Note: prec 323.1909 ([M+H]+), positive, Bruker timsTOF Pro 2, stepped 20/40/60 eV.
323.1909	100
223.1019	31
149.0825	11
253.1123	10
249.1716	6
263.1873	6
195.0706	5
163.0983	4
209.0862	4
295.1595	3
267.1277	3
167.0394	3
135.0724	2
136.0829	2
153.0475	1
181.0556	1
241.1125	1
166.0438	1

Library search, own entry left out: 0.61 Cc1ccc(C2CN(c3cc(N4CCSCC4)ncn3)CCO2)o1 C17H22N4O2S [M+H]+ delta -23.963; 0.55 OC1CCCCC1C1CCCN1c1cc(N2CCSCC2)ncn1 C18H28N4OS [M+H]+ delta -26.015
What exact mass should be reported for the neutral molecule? 322.1827
What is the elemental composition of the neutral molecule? C16H26N4OS
Which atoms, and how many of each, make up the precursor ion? C16H27N4OS+
2D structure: CC(C)(C)C1CN(c2cc(N3CCSCC3)ncn2)CCO1
